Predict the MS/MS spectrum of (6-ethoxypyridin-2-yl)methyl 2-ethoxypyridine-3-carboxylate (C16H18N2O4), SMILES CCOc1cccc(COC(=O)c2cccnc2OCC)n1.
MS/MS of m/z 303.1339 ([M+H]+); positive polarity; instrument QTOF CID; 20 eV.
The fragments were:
big peaks (30-100%): 150.0559 [C8H8NO2+]
mid-size peaks (5-30%): 122.0244 [C6H4NO2+], 136.0764 [C8H10NO+], 303.1347 [C16H19N2O4+]
small peaks (0-5%): 80.0505 [C5H6N+], 257.0928 [C14H13N2O3+]
CCS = 167.8
